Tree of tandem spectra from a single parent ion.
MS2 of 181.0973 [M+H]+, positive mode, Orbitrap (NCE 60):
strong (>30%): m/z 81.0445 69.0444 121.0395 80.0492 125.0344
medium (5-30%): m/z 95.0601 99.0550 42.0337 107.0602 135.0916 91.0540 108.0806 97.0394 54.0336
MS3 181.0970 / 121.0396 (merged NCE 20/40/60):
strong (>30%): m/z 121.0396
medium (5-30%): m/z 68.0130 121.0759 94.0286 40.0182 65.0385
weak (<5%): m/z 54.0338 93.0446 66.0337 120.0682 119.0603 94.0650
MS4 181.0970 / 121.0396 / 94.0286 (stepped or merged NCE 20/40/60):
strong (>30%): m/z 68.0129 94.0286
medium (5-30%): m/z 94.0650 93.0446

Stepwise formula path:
C9H13N2O2+, minus C3H8O gives C6H5N2O+, minus CHN gives C5H4NO+
1. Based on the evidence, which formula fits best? C9H12N2O2
2. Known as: 5-methyl-4H,5H,6H,7H-pyrazolo[1,5-a]pyridine-3-carboxylic acid
3. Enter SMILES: CC1CCn2ncc(C(=O)O)c2C1
